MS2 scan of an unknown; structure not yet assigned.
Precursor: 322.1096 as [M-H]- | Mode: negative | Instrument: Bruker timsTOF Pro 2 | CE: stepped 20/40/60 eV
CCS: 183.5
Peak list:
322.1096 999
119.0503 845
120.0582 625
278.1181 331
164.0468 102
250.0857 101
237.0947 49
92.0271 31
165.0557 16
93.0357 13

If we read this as [M-H]-, the neutral should be 322.1096 + 1.0073 = 323.1169 Da.
Mass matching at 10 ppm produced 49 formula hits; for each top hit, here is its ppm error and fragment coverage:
C19H17NO4 +3.5 ppm, 100%
C13H19F2NO6 -3.6 ppm, 100%
C14H18ClN5O2 +6.1 ppm, 100%
Candidate C19H17NO4 preferred (+3.5 ppm, RDBE 12); candidates such as C13H19F2NO6 achieve the same coverage only with more heteroatom kinds.
Main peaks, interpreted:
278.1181 C18H16NO2-, loss of carbon dioxide (CO2)
250.0857 C16H12NO2-, loss of C3H4O2
164.0468 C9H8O3-, loss of C10H8NO
120.0582 C8H8O-, loss of C11H8NO3
119.0503 C8H7O-, loss of C11H9NO3
92.0271 C6H4O-, loss of C13H12NO3
Annotated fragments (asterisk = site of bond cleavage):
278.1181 *CCc1ccc(OCc2coc(-c3ccccc3)n2)cc1
250.0857 *c1ccc(OCc2coc(-c3ccccc3)n2)cc1
164.0468 *Oc1ccc(CCC(=O)O)cc1
92.0271 *Oc1ccc(*)cc1
This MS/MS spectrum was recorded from O=C(O)CCc1ccc(OCc2coc(-c3ccccc3)n2)cc1, which has the formula C19H17NO4.
